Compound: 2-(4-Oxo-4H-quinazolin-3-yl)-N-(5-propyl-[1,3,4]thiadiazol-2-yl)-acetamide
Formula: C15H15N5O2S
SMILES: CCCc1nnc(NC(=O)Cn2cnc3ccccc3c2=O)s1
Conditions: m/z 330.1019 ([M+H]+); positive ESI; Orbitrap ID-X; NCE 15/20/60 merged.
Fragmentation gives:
m_z: [187.0501, 129.0443, 159.0549, 144.0588, 330.1016, 177.0657, 130.0284, 132.0440]
RelativeIntensity: [1.000, 0.488, 0.378, 0.261, 0.182, 0.125, 0.112, 0.063]
